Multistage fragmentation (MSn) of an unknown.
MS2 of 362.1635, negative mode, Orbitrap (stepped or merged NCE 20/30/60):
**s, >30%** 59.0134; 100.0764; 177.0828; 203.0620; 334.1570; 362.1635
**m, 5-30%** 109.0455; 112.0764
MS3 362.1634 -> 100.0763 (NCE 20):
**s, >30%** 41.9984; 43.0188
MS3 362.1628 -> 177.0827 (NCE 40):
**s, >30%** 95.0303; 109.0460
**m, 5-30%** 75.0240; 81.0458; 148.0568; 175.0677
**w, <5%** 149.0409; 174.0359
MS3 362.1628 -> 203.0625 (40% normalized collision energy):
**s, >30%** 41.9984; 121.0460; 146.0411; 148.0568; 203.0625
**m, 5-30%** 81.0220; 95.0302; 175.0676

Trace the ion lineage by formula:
C17H21FN5O3- -(C12H11FN4O2)-> C5H10NO-
Precursor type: [M-H]-. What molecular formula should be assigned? C17H22FN5O3. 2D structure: Cc1c(NC(=O)N2CC(C)OC(CO)C2)nnn1Cc1cccc(F)c1.
